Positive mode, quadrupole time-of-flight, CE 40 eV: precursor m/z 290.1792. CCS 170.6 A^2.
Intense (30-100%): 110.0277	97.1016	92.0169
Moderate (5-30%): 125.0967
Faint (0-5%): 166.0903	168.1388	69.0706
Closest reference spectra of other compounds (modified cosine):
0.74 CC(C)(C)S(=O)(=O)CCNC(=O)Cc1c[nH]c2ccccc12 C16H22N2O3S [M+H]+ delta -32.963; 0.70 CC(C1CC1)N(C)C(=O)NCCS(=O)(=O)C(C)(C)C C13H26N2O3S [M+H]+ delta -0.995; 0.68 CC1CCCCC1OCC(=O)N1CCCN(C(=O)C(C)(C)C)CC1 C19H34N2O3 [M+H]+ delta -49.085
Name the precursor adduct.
[M+H]+
Determine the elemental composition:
C14H27NO3S
What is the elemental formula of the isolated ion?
C14H28NO3S+
Determine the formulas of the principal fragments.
166.0903 C6H16NO2S+, 125.0967 C8H13O+, 110.0277 C2H8NO2S+, 97.1016 C7H13+, 92.0169 C2H6NOS+
Structure, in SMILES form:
CC(C)(C)S(=O)(=O)CCNC(=O)CC1CCCCC1
